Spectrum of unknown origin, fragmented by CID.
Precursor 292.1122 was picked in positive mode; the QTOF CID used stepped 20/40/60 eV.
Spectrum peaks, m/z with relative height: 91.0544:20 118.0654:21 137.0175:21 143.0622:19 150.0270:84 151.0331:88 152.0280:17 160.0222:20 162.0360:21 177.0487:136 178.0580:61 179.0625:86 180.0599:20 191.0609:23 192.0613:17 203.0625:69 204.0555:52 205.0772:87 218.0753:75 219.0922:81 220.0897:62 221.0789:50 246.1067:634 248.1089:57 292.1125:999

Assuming [M+H]+, subtracting the adduct gives 292.1122 - 1.0073 = 291.1049 Da for the neutral.
Of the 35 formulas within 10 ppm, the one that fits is C14H17N3O2S (+2.7 ppm, RDBE 8).
MS2 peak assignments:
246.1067 C13H16N3S+, loss of formic acid (or H2O + CO) (CH2O2)
220.0897 C11H14N3S+, loss of C3H4O2
218.0753 C11H12N3S+, loss of C3H6O2
203.0625 C11H11N2S+, loss of C3H7NO2
177.0487 C9H9N2S+, loss of C5H9NO2
Fragment-to-structure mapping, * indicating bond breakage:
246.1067 *C(C)Nc1nc(C)nc2sc3c(c12)CCCC3
220.0897 *Nc1nc(C)nc2sc3c(c12)CCCC3
218.0753 *Nc1nc(C)nc2sc3c(c12)CCCC3
203.0625 *c1nc(C)nc2sc3c(c12)CCCC3
Match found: C14H17N3O2S / Cc1nc(NC(C)C(=O)O)c2c3c(sc2n1)CCCC3
Chiral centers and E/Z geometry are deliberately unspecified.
